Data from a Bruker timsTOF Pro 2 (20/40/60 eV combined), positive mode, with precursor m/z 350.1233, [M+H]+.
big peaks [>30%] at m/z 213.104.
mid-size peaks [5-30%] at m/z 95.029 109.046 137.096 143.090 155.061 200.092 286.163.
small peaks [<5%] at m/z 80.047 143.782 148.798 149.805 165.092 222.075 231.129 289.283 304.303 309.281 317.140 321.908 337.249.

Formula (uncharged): C18H20FNO3S
What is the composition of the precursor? C18H21FNO3S+
Product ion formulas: 200.092 C10H15FNS+; 137.096 C9H13O+; 95.029 C6H4F+
Marker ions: 109.046 = fluorobenzyl
Structure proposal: COc1ccc(C2CCCN2S(=O)(=O)Cc2ccc(F)cc2)cc1
